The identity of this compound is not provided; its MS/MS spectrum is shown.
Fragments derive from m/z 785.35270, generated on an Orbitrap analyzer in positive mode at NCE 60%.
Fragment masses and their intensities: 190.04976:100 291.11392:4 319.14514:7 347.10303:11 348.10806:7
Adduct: [M]+
Formula: C43H51N3O11
Name: Rifaximin
Smiles: c12c3c(C)c(O)c4c(O)c(c5c(nc6cc(C)ccn65)c14)NC(=O)C(C)=CC=CC(C)C(O)C(C)C(O)C(C)C(OC(C)=O)C(C)C(OC)C=COC(C)(O3)C2=O
